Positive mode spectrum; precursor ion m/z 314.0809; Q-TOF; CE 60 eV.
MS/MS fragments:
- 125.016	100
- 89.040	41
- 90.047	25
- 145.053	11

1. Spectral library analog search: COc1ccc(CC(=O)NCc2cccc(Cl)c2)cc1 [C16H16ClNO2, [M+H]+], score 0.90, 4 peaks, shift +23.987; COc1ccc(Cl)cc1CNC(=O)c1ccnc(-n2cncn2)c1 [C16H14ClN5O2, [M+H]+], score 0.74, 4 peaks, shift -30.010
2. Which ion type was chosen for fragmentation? [M+H]+
3. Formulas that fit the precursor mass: C15H12ClN5O (+1.9 ppm), C13H8FN7O2 (+4.1 ppm), C11H20ClNO5S (-4.6 ppm), C6H15ClF3N5O4 (-9.1 ppm); 61 CHNOPSFCl formulas within 10 ppm
4. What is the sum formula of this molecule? C15H12ClN5O
5. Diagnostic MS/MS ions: 125.016 = chlorobenzyl
6. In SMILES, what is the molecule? c1cc(Cl)ccc1CNC(=O)c1cccc(-n2cnnn2)c1
